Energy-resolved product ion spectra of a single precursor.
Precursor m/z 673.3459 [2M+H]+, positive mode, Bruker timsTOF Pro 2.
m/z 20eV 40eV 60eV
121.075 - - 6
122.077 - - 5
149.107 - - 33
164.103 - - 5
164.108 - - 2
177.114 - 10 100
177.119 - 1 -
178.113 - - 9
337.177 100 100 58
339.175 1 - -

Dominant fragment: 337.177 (C18H21N6O+) at low energy, 177.114 (C9H13N4+) at high energy.
FRAGMENTS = 337.177 C18H21N6O+; 177.114 C9H13N4+
FORMULA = C18H20N6O
SMILES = C1CN(Cc2nc(-c3ccc(C)cc3)no2)Cc2nnc(C3CC3)n21
